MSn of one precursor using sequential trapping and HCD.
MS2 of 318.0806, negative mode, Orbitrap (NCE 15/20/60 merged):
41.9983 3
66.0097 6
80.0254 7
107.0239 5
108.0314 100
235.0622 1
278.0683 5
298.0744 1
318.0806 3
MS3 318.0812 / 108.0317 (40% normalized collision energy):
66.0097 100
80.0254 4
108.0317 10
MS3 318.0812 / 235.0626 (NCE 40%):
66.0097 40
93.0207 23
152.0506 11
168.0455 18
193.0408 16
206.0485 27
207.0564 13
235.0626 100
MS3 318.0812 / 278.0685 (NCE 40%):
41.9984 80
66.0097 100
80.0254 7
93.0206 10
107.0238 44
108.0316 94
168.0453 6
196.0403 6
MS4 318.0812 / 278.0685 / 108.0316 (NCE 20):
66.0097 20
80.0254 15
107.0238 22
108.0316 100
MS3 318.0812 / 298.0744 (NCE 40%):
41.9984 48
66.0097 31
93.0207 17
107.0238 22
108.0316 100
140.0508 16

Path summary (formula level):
C14H10F2N5O2-, minus C11H8F2O2 gives C3H2N5-
C14H10F2N5O2-, minus CH3F2NO gives C13H7N4O-
C14H10F2N5O2-, minus F2H2 gives C14H8N5O2-, minus C11H6O2 gives C3H2N5-
C14H10F2N5O2-, minus FH gives C14H9FN5O2-
adduct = [M-H]-
formula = C14H11F2N5O2
smiles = FC(F)C1Oc2ccccc2CC1c1nc(-c2ncn[nH]2)no1
